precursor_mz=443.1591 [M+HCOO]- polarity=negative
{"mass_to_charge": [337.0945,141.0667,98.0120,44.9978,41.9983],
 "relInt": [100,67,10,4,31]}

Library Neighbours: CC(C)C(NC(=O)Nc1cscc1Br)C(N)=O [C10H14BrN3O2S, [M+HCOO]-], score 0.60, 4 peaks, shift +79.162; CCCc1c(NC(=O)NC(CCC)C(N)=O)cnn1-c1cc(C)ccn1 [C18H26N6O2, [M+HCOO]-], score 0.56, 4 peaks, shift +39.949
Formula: C19H27ClN2O5
Precursor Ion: C20H28ClN2O7-
Fragments: 337.0945 C16H18ClN2O4-; 141.0667 C6H9N2O2-; 41.9983 CNO-
Diagnostic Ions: 41.9983 = cyanate
Class: Hybrid peptides
Name: (S,S)-Valifenalate
Smiles: COC(=O)CC(NC(=O)C(NC(=O)OC(C)C)C(C)C)c1ccc(Cl)cc1
Instrument: Orbitrap ID-X, MSn scans merged into one pseudo-MS2
Collision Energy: NCE 15/20/40/60 merged
